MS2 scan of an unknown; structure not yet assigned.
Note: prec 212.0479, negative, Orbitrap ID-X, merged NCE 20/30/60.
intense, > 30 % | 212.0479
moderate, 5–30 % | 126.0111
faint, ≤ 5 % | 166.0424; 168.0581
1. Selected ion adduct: [M-H]-
2. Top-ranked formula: C10H12ClNO2
3. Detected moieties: carboxylic acid; aniline nitrogen; benzene ring; aryl chloride
4. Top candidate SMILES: Clc1ccc(NC(C)(C)C(=O)O)cc1
